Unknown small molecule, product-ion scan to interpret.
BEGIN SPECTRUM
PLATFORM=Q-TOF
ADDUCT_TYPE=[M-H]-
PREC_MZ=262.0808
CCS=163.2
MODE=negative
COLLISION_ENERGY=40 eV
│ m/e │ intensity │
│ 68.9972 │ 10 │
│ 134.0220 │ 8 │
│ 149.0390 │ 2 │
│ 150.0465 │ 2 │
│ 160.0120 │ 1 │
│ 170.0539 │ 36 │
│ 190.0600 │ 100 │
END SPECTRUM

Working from [M-H]-: M = 262.0808 + 1.0073 = 263.0881 Da.
Against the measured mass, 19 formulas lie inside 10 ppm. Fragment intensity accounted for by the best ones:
C10H12F3N3O2 -0.3 ppm, 100%
C8H9N9O2 +0.6 ppm, 98%
C11H16F2NO2P -2.3 ppm, 95%
Anyone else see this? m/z 150.0465 fits C7H5FN3- from C10H12F3N3O2 but nothing from C8H9N9O2.
Highest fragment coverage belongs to C10H12F3N3O2, which deviates by -0.3 ppm and has RDBE 5.
Diagnostic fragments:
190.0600 C7H7F3N3-, loss of C3H4O2
170.0539 C7H6F2N3-, loss of C3H5FO2
68.9972 C3HO2-, loss of C7H10F3N3
Fragment-to-structure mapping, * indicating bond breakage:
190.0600 *N(C)c1nc(C)cc(C(F)(F)F)n1
Identified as Cc1cc(C(F)(F)F)nc(N(C)CCC(=O)O)n1 (molecular formula C10H12F3N3O2).
